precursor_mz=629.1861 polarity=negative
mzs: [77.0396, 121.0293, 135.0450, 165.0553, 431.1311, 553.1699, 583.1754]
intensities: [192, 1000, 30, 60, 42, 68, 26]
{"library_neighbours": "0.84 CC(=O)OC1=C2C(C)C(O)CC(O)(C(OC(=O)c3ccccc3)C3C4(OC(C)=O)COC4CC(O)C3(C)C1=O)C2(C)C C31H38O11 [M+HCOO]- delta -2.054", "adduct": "[M+HCOO]-", "formula": "C30H32O12", "fragments": "553.1699 C29H29O11-, 165.0553 C9H9O3-, 121.0293 C7H5O2-, 77.0396 C6H5-", "class": "Prenol lipids / Terpene glycosides", "np_class": "Terpenoids; Monoterpenoids", "groups": "ester; alcohol; glycoside; benzene ring", "name": "Benzoylpaeoniflorin", "smiles": "CC12CC3(O)OC(O1)C1(COC(=O)c4ccccc4)C3CC21OC1OC(COC(=O)c2ccccc2)C(O)C(O)C1O", "instrument": "Orbitrap ID-X, MSn scans merged into one pseudo-MS2", "collision_energy": "stepped or merged NCE 15/20/40/60"}
